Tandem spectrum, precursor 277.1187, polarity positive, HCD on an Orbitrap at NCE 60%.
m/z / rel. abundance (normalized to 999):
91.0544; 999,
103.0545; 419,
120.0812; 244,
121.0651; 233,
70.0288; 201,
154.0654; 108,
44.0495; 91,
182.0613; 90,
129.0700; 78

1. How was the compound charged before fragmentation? [M+H-H2O]+
2. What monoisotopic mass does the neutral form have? 294.1216
3. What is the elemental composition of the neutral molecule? C14H18N2O5
4. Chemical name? aspartame
5. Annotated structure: COC(=O)C(Cc1ccccc1)NC(=O)C(N)CC(=O)O
